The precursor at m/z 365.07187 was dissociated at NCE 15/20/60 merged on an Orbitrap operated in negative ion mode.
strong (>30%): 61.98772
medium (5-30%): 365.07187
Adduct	[M+Cl]-
Formula	C17H18N2O3S
